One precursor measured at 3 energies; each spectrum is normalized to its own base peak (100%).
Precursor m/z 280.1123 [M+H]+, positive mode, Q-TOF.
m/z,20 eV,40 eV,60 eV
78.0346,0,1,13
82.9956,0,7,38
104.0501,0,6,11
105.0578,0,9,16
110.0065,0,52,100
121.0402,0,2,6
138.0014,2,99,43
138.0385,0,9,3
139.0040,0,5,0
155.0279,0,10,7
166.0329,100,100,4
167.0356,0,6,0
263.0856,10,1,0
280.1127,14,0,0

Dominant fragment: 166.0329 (C8H8NOS+) at low energy, 110.0065 (C5H4NS+) at high energy.
Fragments	263.0856 C13H15N2O2S+, 166.0329 C8H8NOS+, 138.0014 C6H4NOS+, 110.0065 C5H4NS+, 78.0346 C5H4N+
Formula	C13H17N3O2S
Smiles	CCSc1ccc(C(=O)NC2CCC(=O)NC2)cn1
Name	6-(ethylsulfanyl)-N-(6-oxopiperidin-3-yl)pyridine-3-carboxamide
